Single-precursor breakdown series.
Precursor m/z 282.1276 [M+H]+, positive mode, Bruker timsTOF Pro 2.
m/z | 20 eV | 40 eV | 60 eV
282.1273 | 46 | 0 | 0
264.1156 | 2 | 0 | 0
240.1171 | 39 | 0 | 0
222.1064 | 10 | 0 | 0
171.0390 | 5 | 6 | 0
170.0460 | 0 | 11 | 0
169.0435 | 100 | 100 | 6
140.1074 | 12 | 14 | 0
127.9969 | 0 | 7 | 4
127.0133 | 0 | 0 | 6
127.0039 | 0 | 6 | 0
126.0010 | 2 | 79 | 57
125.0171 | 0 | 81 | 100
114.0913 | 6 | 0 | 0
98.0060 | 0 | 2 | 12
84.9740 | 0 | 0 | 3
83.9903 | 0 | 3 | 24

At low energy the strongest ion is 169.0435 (C7H9N2OS+), but at high energy 125.0171 (C5H5N2S+) outgrows it.
FORMULA	C13H19N3O2S
SMILES	CC(=O)N1CCN(C(=O)c2csc(C)n2)C(C)(C)C1
